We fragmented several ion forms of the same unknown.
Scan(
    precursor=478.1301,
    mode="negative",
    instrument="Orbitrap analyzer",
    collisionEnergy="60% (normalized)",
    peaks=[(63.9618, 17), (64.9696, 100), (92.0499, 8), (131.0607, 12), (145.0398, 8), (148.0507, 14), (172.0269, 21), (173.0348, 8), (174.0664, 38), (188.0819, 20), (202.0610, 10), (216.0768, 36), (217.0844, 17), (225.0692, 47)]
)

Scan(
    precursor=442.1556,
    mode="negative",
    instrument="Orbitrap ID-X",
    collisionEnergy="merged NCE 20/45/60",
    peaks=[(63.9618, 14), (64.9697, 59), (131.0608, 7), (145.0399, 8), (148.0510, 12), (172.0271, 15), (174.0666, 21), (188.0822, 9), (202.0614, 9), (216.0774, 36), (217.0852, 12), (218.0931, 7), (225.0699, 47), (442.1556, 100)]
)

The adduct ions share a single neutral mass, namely 443.1607 from 478.1301 as [M+Cl]-; 443.1629 from 442.1556 as [M-H]-.
{"formula": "C21H25N5O4S", "fragments": "from the [M+Cl]- precursor, 131.0607 C8H7N2-, 92.0499 C6H6N-, 64.9696 HO2S-, 63.9618 O2S-", "smiles": "Cc1oc(-c2[nH]ncc2C(=O)N(C)C)cc1S(=O)(=O)N1CCN(c2ccccc2)CC1", "name": "N,N-DIMETHYL-5-{5-METHYL-4-[(4-PHENYLPIPERAZIN-1-YL)SULFONYL]FURAN-2-YL}-1H-PYRAZOLE-4-CARBOXAMIDE"}
